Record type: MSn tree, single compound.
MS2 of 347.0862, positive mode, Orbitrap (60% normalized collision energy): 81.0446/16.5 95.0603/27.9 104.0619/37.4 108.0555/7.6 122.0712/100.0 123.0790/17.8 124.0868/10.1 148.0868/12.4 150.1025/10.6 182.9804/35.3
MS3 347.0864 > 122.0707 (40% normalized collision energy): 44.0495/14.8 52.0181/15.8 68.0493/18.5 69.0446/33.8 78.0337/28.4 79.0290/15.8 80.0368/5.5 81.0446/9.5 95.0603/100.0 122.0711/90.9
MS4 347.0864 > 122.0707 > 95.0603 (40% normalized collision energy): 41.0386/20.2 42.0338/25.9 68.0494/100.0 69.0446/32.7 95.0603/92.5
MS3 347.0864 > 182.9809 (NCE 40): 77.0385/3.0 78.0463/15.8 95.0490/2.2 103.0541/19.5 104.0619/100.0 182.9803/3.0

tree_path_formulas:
C16H20BrN4+ -(C10H12BrN)-> C6H8N3+ -(CHN)-> C5H7N2+
C16H20BrN4+ -(C8H12N4)-> C8H8Br+
1. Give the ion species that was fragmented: [M+H]+
2. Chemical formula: C16H19BrN4
3. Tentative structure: Brc1ccc(CCN2CCN(c3ccncn3)CC2)cc1
